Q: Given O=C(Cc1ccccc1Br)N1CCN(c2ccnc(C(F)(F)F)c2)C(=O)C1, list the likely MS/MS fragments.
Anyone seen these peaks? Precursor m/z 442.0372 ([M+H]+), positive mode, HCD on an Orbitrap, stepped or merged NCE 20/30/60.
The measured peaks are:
>30%: 168.965 [C7H6Br+],189.063 [C8H8F3N2+],218.090 [C9H11F3N3+],398.047 [C17H16BrF3N3+],414.042 [C17H16BrF3N3O+],442.036 [C18H16BrF3N3O2+]
5-30%: 56.049 [C3H6N+],175.048 [C7H6F3N2+]
